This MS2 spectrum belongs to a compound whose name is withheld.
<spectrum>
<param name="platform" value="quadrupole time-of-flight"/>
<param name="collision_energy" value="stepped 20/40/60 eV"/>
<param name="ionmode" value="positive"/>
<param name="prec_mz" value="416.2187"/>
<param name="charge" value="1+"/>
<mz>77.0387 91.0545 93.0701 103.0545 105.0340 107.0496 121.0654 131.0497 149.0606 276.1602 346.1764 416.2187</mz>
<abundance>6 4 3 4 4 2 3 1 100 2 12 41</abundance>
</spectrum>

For [M+H]+ the neutral molecule weighs 416.2187 - 1.0073 = 415.2114.
A 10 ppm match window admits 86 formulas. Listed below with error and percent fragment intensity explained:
C15H29N9O3S 0.0 ppm, 100%
C22H29N3O5 +1.7 ppm, 100%
C20H34NO6P -2.3 ppm, 100%
C17H30ClN7O3 +3.8 ppm, 100%
C16H30N7O4P +4.2 ppm, 100%
Fragment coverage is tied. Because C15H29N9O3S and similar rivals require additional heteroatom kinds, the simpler C22H29N3O5 is chosen (+1.7 ppm; RDBE 10).
Can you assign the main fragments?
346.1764 C18H24N3O4+, loss of C4H6O
149.0606 C9H9O2+, loss of C13H21N3O3
105.0340 C7H5O+, loss of C15H25N3O4
103.0545 C8H7+, loss of C14H23N3O5
93.0701 C7H9+, loss of C15H21N3O5
91.0545 C7H7+, loss of C15H23N3O5; benzyl/tropylium
77.0387 C6H5+, loss of C16H25N3O5; phenyl
Substructures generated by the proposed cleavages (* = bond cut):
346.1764 *c1noc(C2(OCC)CCN(Cc3cccc4c3OCCO4)CC2)n1
149.0606 *Cc1cccc2c1OCCO2
Final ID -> CCOC1(c2nc(C3CCCO3)no2)CCN(Cc2cccc3c2OCCO3)CC1 | C22H29N3O5
